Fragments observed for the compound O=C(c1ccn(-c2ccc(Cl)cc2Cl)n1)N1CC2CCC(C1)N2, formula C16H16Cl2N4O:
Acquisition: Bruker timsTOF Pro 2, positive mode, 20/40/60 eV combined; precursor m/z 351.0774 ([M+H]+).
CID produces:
238.9777 : 100
351.0780 : 95
176.0140 : 45
333.0671 : 9
334.0510 : 7
96.0816 : 6
144.9608 : 3
175.0062 : 3
183.9721 : 3
149.0032 : 3
204.0089 : 2
Ion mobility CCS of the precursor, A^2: 186.1
